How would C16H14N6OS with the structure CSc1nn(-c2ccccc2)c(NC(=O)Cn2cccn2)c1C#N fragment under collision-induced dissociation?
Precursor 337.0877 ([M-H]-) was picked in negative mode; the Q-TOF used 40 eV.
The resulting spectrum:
337.0896, 11 (C16H13N6OS-)
322.0653, 12 (C15H10N6OS-)
255.0348, 8 (C12H7N4OS-)
241.0192, 100 (C11H5N4OS-)
229.0556, 13 (C11H9N4S-)
214.0315, 34
209.0470, 59 (C11H5N4O-)
117.0453, 14
Ion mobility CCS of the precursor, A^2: 180.4
